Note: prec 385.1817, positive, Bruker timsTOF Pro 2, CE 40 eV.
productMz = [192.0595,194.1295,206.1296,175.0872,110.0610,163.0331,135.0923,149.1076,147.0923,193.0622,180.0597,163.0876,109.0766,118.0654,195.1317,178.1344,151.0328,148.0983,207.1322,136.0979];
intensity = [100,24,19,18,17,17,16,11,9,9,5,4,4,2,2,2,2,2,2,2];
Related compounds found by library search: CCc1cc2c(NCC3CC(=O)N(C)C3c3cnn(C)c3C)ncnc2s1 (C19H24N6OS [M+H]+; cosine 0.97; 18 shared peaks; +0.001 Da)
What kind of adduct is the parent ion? [M+H]+
What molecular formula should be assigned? C19H24N6OS
Structure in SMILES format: N(CC1CC(=O)N(C)C1c1cnn(C)c1C)c1nc(C)nc2scc(C)c12
